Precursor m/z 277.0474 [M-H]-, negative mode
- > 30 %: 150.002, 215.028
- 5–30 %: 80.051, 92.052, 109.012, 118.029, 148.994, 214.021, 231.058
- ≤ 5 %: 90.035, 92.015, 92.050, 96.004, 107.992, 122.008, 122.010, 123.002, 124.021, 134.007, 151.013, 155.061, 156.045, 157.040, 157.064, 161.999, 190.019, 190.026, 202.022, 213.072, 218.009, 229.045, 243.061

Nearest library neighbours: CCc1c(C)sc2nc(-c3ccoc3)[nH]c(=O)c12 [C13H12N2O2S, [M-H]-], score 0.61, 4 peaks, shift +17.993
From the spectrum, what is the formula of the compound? C13H14N2OS2
Top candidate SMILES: c1(=O)[nH]c(C2CC2C)nc2sc3c(c12)CCSC3
MS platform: Bruker timsTOF Pro 2
Collision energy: 60 eV
CCS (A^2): 166.2
